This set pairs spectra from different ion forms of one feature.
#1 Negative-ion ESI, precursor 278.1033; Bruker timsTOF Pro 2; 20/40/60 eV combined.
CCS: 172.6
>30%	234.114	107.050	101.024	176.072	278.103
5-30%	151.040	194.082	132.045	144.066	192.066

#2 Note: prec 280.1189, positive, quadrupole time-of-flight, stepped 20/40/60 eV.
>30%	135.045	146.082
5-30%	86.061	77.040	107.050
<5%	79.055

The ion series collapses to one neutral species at 279.1106 from 278.1033 as [M-H]-; 279.1116 from 280.1189 as [M+H]+.
Question: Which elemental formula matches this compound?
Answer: C14H17NO5
Question: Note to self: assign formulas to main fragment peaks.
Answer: from the [M-H]- precursor, 234.114 C13H16NO3-, 194.082 C10H12NO3-, 176.072 C10H10NO2-, 107.050 C7H7O-, 101.024 C4H5O3-
Question: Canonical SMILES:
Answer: C1(CC(=O)O)COCCN1C(=O)c1ccc(C)cc1O
